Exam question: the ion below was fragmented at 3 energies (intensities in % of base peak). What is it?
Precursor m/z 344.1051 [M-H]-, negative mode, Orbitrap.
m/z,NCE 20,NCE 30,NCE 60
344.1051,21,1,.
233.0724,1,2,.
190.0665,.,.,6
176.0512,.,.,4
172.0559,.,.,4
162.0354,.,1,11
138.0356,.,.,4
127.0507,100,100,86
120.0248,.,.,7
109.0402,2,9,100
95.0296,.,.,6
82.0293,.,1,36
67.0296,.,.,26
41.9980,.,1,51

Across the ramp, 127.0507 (C5H7N2O2-) is the base peak at the low end and 109.0402 (C5H5N2O-) at the high end.
Q: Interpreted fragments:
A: 127.0507 C5H7N2O2-, 109.0402 C5H5N2O-, 82.0293 C4H4NO-, 67.0296 C3H3N2-, 41.9980 CNO-
Q: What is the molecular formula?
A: C17H16FN3O4
Q: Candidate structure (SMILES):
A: O=C1CCC(NC(=O)CCc2ncc(-c3ccc(F)cc3)o2)C(=O)N1
